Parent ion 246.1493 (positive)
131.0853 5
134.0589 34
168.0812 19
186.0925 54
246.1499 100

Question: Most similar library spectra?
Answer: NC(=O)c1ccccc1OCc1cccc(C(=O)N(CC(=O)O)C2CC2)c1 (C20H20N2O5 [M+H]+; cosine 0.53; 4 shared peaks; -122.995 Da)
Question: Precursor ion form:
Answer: [M+H-CH3OH]+
Question: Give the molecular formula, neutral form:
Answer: C16H23NO3
Question: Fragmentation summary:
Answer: 186.0925 C12H12NO+, 168.0812 C12H10N+, 134.0589 C8H8NO+
Question: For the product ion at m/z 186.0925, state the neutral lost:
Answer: C3H8O
Question: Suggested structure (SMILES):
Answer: C1C(NC(=O)c2ccccc2COC)CC1OC(C)C
Question: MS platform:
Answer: Bruker timsTOF Pro 2
Question: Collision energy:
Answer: 20 eV
Question: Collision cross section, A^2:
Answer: 157.6
